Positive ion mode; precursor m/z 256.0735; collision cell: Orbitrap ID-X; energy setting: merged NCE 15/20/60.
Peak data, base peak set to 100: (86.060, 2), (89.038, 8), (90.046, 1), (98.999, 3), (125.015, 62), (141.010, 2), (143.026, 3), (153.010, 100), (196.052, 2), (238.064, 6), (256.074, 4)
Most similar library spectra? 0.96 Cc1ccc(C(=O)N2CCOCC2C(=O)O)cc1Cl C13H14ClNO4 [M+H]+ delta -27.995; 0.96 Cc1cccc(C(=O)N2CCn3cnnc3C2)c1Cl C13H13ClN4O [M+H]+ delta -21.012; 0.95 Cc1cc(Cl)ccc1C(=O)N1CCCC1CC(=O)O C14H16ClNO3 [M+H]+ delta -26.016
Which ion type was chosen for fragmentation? [M+H]+
Calculate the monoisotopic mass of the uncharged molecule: 255.0662
Molecular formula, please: C12H14ClNO3
Identify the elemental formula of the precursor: C12H15ClNO3+
2D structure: Cc1cc(Cl)ccc1C(=O)NC(C)CC(=O)O
